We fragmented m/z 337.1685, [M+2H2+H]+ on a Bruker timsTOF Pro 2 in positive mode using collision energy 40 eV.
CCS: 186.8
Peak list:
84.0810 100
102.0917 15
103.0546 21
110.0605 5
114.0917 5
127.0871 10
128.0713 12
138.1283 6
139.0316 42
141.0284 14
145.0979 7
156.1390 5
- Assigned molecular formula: C16H20N4O2S
- Identified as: 2-{[(1-methyl-1,2,3,4-tetrahydroquinolin-3-yl)methyl]amino}pyridine-3-sulfonamide
- Which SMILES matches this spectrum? CN1CC(CNc2ncccc2S(N)(=O)=O)Cc2ccccc21
